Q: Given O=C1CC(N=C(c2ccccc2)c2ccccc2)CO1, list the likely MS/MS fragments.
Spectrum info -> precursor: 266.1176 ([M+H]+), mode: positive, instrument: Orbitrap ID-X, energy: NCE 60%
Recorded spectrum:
91.054:24 103.054:32 104.049:32 115.054:21 192.081:28 193.089:100 208.112:22 220.112:29
